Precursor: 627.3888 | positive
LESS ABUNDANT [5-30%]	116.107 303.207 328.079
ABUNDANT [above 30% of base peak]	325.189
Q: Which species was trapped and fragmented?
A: [2M+Na]+
Q: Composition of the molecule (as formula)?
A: C18H26N2O2
Q: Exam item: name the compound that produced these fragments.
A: (3R)-3-(hydroxymethyl)-N-[(1RS,3SR)-3-phenylcyclopentyl]piperidine-1-carboxamide
Q: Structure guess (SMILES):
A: O=C(NC1CCC(c2ccccc2)C1)N1CCCC(CO)C1
Q: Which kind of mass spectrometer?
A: Bruker timsTOF Pro 2
Q: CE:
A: 40 eV
Q: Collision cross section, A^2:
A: 251.0
